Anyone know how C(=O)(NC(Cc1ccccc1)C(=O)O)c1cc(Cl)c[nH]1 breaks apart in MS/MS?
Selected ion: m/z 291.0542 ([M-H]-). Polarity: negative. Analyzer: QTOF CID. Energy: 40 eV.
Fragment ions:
strong (>30%): 99.9958 [C4H3ClN-] 143.0018 [C5H4ClN2O-]
medium (5-30%): 91.0554 [C7H7-] 103.0558 [C8H7-] 147.0451 [C9H7O2-] 155.0002 [C6H4ClN2O-] 164.0719 [C9H10NO2-]
weak (<5%): 124.9912 [C5H2ClN2-] 202.0427
CCS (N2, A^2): 165.7
